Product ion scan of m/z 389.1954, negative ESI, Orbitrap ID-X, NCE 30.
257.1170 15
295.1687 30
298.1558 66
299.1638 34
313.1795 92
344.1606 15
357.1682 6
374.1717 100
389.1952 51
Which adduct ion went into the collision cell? [M-H]-. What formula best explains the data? C22H30O6. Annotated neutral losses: CH3 (a methyl radical) to 374.1717. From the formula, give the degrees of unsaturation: 8. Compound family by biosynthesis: Terpenoids > Diterpenoids > Abietane diterpenoids. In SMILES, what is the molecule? COc1c(C(C)C)c(O)c(O)c2c1C(OC)C1OC(=O)C23CCCC(C)(C)C13. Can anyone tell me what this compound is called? 11,12-Dihydroxy-7,14-dimethoxy-8,11,13-abietatrien-20,6-olide. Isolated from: Salvia rosmarinus, Salvia officinalis.
